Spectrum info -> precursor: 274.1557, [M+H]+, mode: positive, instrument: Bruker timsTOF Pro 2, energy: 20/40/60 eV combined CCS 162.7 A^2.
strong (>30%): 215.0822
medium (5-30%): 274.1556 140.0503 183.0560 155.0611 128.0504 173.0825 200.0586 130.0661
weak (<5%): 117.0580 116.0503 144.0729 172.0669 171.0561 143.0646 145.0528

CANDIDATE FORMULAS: C8H19N9S (0.0 ppm), C15H19N3O2 (+2.6 ppm), C12H23ClF3N (+4.8 ppm), C10H20ClN7 (+5.7 ppm); 13 CHNOPSFCl formulas within 10 ppm
FORMULA: C15H19N3O2
PRECURSOR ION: C15H20N3O2+
FRAGMENTS: 215.0822 C12H11N2O2+; 183.0560 C11H7N2O+; 140.0503 C10H6N+
GROUPS: methoxy, urea, benzene ring, pyridine
SMILES: CN(CC)C(=O)NCc1cc(OC)nc2ccccc12
